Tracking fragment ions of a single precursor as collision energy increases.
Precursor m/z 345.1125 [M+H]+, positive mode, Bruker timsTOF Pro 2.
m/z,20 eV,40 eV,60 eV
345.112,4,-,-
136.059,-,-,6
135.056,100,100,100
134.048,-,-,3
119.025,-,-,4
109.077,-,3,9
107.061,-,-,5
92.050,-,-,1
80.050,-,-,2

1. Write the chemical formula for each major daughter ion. 135.056 C7H7N2O+
2. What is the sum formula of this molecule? C17H17ClN4O2
3. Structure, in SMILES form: Cc1cnccc1NC(=O)NC1CCN(c2ccc(Cl)cc2)C1=O
